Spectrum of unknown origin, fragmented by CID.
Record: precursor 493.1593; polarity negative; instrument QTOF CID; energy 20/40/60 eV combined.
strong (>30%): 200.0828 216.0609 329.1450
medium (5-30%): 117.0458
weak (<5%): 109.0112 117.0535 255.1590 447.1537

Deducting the [M+HCOO]- adduct from the precursor gives 493.1593 - 44.9982 = 448.1611 Da.
My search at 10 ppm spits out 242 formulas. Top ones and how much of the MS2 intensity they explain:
C21H20N8O4 +0.8 ppm, 100%
C23H29ClF4S -0.8 ppm, 100%
C24H27F2O4P -0.9 ppm, 100%
C21H28N4O3S2 +1.8 ppm, 100%
C21H20N8O4 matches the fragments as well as C21H28N4O3S2; still, the formula is C21H28N4O3S2 (+1.8 ppm, RDBE 10).
Fragment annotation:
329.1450 C17H21N4OS-, loss of C5H8O4S
216.0609 C11H10N3S-, loss of C11H19NO5S
Fragment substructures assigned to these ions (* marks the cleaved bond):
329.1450 *N(CC(C)C)C(=O)CSc1nc(C2CC2)n(-c2ccccc2)n1
216.0609 *Sc1nc(C2CC2)n(-c2ccccc2)n1
These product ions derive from CC(C)CN(C(=O)CSc1nc(C2CC2)n(-c2ccccc2)n1)C1CCS(=O)(=O)C1, molecular formula C21H28N4O3S2.
Configuration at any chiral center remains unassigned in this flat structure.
